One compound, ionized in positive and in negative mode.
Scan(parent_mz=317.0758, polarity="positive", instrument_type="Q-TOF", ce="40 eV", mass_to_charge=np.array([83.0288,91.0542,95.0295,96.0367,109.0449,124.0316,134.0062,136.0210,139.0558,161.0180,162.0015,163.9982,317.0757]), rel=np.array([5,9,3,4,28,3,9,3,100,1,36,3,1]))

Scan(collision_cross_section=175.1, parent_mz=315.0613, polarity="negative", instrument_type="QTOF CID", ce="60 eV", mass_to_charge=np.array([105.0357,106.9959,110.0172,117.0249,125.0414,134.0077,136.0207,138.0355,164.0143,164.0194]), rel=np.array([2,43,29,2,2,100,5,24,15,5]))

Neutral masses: 316.0685 from 317.0758 as [M+H]+, 316.0686 from 315.0613 as [M-H]-.
Question: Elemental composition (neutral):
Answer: C16H13FN2O2S
Question: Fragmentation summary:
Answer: from the [M-H]- precursor, 138.0355 C7H5FNO-; 136.0207 C7H3FNO-; 110.0172 C6H3FO-
Question: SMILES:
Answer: COc1cc(F)cc(CNC(=O)c2ccc3ncsc3c2)c1
